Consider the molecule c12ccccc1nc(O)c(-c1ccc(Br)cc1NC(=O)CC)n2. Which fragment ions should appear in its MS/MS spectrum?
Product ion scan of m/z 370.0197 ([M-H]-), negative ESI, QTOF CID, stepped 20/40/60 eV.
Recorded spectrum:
strong (>30%): 295.983 [C14H7BrN3-] 370.020 [C17H13BrN3O2-]
medium (5-30%): 78.918 [Br-] 216.056 [C14H6N3-] 313.993 [C14H9BrN3O-]
weak (<5%): 217.063 285.999 [C13H9BrN3-]
